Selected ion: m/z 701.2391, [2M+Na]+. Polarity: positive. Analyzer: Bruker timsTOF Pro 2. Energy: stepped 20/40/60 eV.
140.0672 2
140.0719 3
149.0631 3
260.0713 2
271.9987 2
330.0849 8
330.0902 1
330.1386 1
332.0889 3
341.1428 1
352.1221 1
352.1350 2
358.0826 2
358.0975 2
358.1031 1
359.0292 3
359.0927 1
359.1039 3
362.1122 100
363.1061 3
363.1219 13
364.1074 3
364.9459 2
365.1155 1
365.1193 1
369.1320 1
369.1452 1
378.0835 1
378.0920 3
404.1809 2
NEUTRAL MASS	339.1253
FORMULA	C15H21N3O4S
SMILES	COC(=O)c1c(C)nsc1NC(=O)N1CCCOC2CCCC21
